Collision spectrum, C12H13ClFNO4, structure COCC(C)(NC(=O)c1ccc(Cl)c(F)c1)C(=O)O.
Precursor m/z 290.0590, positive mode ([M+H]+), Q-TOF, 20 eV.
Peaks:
156.9857; 100%,
258.0333; 92%,
244.0541; 79%,
212.0281; 63%,
88.0768; 21%,
184.0333; 4%,
290.0613; 3%,
272.0490; 2%
Ion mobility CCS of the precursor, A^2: 160.8
